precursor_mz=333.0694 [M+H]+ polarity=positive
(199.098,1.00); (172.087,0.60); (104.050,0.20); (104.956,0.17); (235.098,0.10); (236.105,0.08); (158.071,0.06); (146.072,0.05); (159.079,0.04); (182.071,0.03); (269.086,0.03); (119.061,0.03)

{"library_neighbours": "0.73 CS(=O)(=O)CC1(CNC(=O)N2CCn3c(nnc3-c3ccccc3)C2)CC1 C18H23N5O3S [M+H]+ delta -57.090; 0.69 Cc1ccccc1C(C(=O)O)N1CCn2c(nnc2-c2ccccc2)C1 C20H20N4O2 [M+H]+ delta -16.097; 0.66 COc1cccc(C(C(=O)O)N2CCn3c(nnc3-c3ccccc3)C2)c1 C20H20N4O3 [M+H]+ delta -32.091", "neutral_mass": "332.0611", "formula": "C14H13ClN6S", "name": "5-chloro-4-({3-phenyl-5H,6H,7H,8H-[1,2,4]triazolo[4,3-a]pyrazin-7-yl}methyl)-1,2,3-thiadiazole", "smiles": "Clc1snnc1CN1CCn2c(nnc2-c2ccccc2)C1", "instrument": "Bruker timsTOF Pro 2", "collision_energy": "40 eV", "ccs": "257.7"}
